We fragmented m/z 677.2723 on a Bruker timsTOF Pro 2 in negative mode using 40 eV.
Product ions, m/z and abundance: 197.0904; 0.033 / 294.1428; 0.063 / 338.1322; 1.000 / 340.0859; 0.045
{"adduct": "[2M-H]-", "neutral_mass": "339.1394", "formula": "C16H19F2N3O3", "precursor_ion": "C32H37F4N6O6-", "fragments": "338.1322 C16H18F2N3O3-, 294.1428 C15H18F2N3O-", "rdbe": "8", "name": "(2S,5R)-5-[4-(2,5-difluorophenyl)piperazine-1-carbonyl]pyrrolidine-2-carboxylic acid", "smiles": "O=C(O)C1CCC(C(=O)N2CCN(c3cc(F)ccc3F)CC2)N1"}
